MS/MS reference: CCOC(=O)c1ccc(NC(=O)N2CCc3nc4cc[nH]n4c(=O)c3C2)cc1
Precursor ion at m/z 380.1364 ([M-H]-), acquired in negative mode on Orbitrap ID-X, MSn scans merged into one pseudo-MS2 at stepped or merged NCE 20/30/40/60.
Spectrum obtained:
large, > 30 %:
189.078
medium, 5–30 %:
118.030, 147.044, 151.088, 160.052
small, ≤ 5 %:
65.014, 65.999, 105.033, 133.028, 133.077, 148.052, 173.047, 380.135
